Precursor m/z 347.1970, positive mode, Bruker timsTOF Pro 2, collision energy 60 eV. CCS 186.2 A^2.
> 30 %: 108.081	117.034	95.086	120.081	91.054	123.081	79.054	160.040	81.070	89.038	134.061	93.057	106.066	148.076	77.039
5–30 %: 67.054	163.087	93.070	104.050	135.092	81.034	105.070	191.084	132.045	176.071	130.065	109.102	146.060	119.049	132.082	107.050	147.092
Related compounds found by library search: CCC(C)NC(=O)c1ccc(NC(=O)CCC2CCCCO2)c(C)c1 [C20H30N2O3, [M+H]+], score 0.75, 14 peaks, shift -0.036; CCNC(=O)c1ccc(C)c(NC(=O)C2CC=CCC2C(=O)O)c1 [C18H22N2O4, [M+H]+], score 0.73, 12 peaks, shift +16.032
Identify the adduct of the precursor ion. [M+H]+
Formula: C19H26N2O4
Assigned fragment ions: 120.081 C8H10N+, 117.034 C8H5O+, 108.081 C7H10N+, 95.086 C7H11+, 91.054 C7H7+
Which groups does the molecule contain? carboxylic acid; amide; benzene ring
SMILES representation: CNC(=O)c1ccc(C)c(NC(=O)CC2(CC(=O)O)CCCCC2)c1
What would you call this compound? 2-[1-({[2-methyl-5-(methylcarbamoyl)phenyl]carbamoyl}methyl)cyclohexyl]acetic acid
